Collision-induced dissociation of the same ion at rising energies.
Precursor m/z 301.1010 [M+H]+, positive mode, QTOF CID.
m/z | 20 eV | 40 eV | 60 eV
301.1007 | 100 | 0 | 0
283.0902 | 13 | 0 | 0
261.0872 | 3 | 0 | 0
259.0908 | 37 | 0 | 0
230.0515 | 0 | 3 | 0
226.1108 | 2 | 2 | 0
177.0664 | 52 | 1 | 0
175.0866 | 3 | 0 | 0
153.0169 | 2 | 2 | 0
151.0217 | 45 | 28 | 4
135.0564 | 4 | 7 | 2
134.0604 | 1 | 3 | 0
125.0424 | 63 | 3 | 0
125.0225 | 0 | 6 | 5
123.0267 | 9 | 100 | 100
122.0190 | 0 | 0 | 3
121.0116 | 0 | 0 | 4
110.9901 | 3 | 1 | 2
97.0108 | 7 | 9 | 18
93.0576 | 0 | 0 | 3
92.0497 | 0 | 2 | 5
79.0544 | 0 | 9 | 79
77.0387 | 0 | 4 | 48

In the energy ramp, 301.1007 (C16H17N2O2S+) starts as the base peak and 123.0267 (C7H7S+) ends as it.
1. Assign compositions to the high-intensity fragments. 283.0902 C16H15N2OS+; 259.0908 C14H15N2OS+; 177.0664 C9H9N2O2+; 151.0217 C8H7OS+; 125.0424 C7H9S+; 123.0267 C7H7S+; 97.0108 C5H5S+; 79.0544 C6H7+
2. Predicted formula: C16H16N2O2S
3. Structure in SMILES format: C(C)(=O)Nc1cccc(NC(=O)c2sccc2C2CC2)c1
4. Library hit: 3-cyclopropyl-N-(3-acetamidophenyl)thiophene-2-carboxamide
